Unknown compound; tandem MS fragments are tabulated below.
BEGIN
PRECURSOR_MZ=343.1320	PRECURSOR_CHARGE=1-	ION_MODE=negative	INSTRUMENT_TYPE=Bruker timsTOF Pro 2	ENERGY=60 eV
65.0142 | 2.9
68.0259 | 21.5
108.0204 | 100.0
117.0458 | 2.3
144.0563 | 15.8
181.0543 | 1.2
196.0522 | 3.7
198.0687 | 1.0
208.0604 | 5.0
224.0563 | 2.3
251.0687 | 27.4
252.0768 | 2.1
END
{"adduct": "[M-H]-", "neutral_mass": "344.1386", "precursor_ion": "C19H15N6O-", "fragments": "251.0687 C12H7N6O-, 196.0522 C11H6N3O-, 144.0563 C8H6N3-, 108.0204 C4H2N3O-, 68.0259 C2H2N3-", "neutral_losses": "C7H8 (toluene) to 251.0687", "formula": "C19H16N6O", "rdbe": "15", "groups": "amide; benzene ring; pyrazole", "smiles": "c1cccc(Cn2ccc(NC(=O)c3ccc(-n4cnnc4)cc3)n2)c1"}
